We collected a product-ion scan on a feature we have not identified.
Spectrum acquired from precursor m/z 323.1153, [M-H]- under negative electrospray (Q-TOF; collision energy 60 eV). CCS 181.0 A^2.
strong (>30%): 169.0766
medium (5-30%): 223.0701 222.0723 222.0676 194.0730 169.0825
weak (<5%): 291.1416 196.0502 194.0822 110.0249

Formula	C17H16N4O3
Smiles	Cc1nc(-c2ccccc2)ncc1C(=O)NC1CCC(=O)NC1=O
